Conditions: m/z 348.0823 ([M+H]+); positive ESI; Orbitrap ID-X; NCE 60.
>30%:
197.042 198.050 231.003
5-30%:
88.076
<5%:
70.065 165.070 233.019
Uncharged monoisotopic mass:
347.0747
Molecular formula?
C18H18ClNO2S
Elucidated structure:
O=C(Cc1cc(Cl)ccc1Sc1ccccc1)N1CCOCC1
Proper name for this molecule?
4-{[5-chloro-2-(phenylsulfanyl)phenyl]acetyl}morpholine
